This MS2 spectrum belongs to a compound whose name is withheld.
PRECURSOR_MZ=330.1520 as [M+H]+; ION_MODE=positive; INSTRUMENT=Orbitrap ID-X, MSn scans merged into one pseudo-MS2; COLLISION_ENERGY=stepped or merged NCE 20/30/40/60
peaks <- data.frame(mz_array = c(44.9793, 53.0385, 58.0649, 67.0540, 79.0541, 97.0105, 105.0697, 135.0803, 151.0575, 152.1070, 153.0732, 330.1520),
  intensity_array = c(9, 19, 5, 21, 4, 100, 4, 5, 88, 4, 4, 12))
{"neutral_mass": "329.1449", "precursor_ion": "C19H24NO2S+", "fragments": "151.0575 C9H11S+; 97.0105 C5H5S+; 67.0540 C5H7+", "formula": "C19H23NO2S", "rdbe": "9", "groups": "amide; methoxy; benzene ring; thiophene", "smiles": "COc1cccc(CCNC(=O)C2(c3cccs3)CCCC2)c1"}
